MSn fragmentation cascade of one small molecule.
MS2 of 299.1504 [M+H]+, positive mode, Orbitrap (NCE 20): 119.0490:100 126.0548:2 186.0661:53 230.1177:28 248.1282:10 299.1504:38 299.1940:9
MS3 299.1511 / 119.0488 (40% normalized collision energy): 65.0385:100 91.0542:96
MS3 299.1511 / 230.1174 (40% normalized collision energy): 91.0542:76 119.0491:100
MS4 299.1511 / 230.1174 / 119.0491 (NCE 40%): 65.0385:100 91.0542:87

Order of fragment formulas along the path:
C16H19N4O2+, minus C8H12N4O gives C8H7O+
C16H19N4O2+, minus C2H3N3 gives C14H16NO2+, minus C6H9NO gives C8H7O+
Deduce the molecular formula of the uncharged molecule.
C16H18N4O2
Structure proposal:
O=C(c1cccc(Cn2ccnn2)c1)N1CC2COCC2C1
